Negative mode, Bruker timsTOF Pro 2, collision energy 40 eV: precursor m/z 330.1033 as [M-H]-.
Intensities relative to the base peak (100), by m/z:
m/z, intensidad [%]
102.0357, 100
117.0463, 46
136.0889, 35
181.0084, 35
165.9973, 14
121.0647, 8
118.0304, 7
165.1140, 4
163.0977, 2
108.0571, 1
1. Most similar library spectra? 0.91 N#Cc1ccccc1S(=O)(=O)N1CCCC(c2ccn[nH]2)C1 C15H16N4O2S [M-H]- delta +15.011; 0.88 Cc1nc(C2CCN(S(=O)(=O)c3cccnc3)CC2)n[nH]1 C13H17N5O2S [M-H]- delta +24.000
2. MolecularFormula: C15H17N5O2S
3. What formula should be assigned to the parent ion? C15H16N5O2S-
4. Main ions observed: 136.0889 C7H10N3-; 117.0463 C7H5N2-; 102.0357 C7H4N-
5. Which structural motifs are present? nitrile, sulfonamide, benzene ring, piperidine
6. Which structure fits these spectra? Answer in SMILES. Cc1nc(C2CCN(S(=O)(=O)c3ccccc3C#N)CC2)n[nH]1
7. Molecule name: 2-{[4-(5-methyl-1H-1,2,4-triazol-3-yl)piperidin-1-yl]sulfonyl}benzonitrile
